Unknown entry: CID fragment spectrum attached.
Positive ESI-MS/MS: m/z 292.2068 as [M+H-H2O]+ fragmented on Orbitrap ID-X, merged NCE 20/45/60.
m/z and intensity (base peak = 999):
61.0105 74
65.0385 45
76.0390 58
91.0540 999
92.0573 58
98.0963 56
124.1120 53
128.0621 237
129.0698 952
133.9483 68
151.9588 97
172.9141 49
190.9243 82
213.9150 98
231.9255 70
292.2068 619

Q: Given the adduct [M+H-H2O]+, what is the neutral mass? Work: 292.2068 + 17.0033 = 309.2101 Da.
Filtering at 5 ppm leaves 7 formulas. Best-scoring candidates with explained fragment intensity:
C18H28FNO2 -1.0 ppm, 78%
C21H27NO +2.7 ppm, 78%
C11H25F2N7O +4.0 ppm, 13%
C15H29F2NO3 -4.7 ppm, 6%
C13H31N3O3S +4.8 ppm, 8%
Equal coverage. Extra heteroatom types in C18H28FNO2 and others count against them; C21H27NO stands (+2.7 ppm, RDBE 9).
Assigned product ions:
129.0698 C10H9+, loss of C11H17N
128.0621 C10H8+, loss of C11H18N
124.1120 C8H14N+, loss of C13H12
98.0963 C6H12N+, loss of C15H14
91.0540 C7H7+, loss of C14H19N
Fragments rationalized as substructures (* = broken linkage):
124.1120 *CCCN1CCCCC1
98.0963 *CN1CCCCC1
Compound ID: Diphenidol; molecular formula C21H27NO; SMILES OC(CCCN1CCCCC1)(c1ccccc1)c1ccccc1
What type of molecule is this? Benzenoids > Benzene and substituted derivatives > Diphenylmethanes
